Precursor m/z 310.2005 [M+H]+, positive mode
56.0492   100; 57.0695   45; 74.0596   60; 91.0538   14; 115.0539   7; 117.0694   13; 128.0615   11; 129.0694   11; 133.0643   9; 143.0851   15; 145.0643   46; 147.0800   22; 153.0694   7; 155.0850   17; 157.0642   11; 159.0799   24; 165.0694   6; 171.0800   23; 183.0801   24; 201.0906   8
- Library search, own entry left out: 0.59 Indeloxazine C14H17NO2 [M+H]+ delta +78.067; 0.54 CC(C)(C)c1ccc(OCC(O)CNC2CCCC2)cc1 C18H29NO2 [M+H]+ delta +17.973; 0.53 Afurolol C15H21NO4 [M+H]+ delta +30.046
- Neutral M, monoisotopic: 309.1940
- Provide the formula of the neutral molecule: C17H27NO4
- Can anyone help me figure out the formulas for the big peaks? 183.0801 C13H11O+, 145.0643 C10H9O+, 74.0596 C3H8NO+, 57.0695 C4H9+, 56.0492 C3H6N+
- Double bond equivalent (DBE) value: 5
- What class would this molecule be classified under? Benzenoids > Tetralins
- Identify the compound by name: nadolol
- Best-matching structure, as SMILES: CC(C)(C)NCC(O)COc1cccc2c1CC(O)C(O)C2
- MS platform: Orbitrap ID-X
- Which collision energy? 60% (normalized)
